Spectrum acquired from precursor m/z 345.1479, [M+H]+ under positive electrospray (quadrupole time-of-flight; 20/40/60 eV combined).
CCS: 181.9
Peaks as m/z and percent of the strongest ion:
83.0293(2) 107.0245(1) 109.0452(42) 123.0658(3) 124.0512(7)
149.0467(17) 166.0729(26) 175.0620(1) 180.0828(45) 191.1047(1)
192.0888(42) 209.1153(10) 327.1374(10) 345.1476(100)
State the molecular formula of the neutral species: C16H17FN6O2. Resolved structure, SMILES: Cn1ncc2c(=O)[nH]c(NCCNC(=O)Cc3ccc(F)cc3)nc21.
